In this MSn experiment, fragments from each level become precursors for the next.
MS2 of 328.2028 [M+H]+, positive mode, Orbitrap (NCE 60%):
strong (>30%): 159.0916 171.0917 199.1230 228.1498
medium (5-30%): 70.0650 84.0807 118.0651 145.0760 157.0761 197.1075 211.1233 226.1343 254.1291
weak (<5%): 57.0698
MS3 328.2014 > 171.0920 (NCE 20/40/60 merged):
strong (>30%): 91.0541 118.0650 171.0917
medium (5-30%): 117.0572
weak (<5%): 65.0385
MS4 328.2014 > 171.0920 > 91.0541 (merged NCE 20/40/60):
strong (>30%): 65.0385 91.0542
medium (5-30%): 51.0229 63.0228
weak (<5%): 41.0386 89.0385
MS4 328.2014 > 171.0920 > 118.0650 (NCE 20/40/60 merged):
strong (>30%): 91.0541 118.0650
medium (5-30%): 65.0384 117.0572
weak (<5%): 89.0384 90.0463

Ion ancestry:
C19H26N3O2+ -(C8H15NO2)-> C11H11N2+ -(C3H3N)-> C8H8N+
formula	C19H25N3O2
smiles	CC(C)(C)OC(=O)N1CCCC(c2ncc(-c3ccccc3)[nH]2)C1
